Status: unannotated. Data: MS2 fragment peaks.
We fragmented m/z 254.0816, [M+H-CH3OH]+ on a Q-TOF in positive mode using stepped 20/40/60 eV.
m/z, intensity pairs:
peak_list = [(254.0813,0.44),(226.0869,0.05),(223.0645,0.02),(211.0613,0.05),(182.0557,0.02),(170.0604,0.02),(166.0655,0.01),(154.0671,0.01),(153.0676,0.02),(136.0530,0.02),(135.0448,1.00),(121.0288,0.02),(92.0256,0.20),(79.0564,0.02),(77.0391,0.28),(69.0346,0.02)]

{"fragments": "135.0448 C8H7O2+; 92.0256 C6H4O+; 77.0391 C6H5+", "diagnostic_ions": "135.0448 = methylenedioxybenzyl or methoxybenzoyl; 77.0391 = phenyl", "formula": "C16H15NO4", "rdbe": "10", "smiles": "COC(=O)c1cccc(NC(=O)c2ccccc2OC)c1"}
